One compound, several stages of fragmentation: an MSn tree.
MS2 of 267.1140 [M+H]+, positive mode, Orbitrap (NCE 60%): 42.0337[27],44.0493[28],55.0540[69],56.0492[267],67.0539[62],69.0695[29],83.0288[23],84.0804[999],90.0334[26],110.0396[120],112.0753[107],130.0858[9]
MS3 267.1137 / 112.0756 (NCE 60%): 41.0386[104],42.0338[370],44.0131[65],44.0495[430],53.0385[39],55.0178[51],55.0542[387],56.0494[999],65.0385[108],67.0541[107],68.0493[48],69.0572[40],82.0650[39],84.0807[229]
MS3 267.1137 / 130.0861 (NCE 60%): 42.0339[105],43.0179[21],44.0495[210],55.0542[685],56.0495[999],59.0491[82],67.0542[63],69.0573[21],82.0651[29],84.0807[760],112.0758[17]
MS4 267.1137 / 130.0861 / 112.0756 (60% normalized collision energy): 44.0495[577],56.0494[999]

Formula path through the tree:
C13H16FN2O3+, minus C7H6FNO2 gives C6H10NO+
C13H16FN2O3+, minus C7H4FNO gives C6H12NO2+, minus H2O gives C6H10NO+
1. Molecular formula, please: C13H15FN2O3
2. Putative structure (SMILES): O=C(O)C1CCCN(C(=O)Nc2ccccc2F)C1
